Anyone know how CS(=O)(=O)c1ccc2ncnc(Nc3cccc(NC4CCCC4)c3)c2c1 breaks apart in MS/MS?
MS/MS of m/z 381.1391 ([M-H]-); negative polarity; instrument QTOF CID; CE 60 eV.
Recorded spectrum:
INTENSE, > 30 %	261.1160 [C16H13N4-] 233.0833 [C14H9N4-]
MODERATE, 5–30 %	234.0919 247.0994 [C15H11N4-] 232.0762 301.1452 [C19H17N4-] 311.0623 [C15H11N4O2S-] 182.0717
CCS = 201.7
